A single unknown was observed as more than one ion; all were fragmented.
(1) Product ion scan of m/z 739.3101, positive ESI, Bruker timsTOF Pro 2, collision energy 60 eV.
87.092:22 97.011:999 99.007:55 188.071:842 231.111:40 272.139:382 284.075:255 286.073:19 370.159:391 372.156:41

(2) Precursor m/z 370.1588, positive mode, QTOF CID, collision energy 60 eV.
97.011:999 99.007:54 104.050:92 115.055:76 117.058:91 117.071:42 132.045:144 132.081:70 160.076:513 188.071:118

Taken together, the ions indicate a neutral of 369.1514 from 739.3101 as [2M+H]+; 369.1515 from 370.1588 as [M+H]+.
Question: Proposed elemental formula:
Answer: C20H23N3O2S
Question: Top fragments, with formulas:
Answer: from the [2M+H]+ precursor, 370.159 C20H24N3O2S+; 188.071 C11H10NO2+; 97.011 C5H5S+
Question: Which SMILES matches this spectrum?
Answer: O=C(c1cccc(N2CCCC2=O)c1)N1CCN(Cc2ccsc2)CC1
Question: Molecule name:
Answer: 1-(3-{4-[(thiophen-3-yl)methyl]piperazine-1-carbonyl}phenyl)pyrrolidin-2-one
